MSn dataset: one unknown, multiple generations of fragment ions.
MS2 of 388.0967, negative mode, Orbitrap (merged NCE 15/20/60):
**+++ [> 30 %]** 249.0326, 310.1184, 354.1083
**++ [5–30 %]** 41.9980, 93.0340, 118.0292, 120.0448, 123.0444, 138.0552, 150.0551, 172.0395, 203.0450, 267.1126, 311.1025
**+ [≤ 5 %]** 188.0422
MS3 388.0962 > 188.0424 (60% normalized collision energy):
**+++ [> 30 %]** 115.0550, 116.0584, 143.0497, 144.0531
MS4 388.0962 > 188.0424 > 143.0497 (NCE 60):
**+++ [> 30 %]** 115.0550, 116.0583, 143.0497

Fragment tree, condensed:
C18H18N3O5S- -(C8H10NO5)-> C10H8N2S-
- By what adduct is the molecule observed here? [M-H]-
- Which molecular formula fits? C18H19N3O5S
- Structure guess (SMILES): C12SCC(C=CC)=C(C(=O)O)N1C(=O)C2NC(=O)C(N)c1ccc(O)cc1
- Give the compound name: Cefprozil
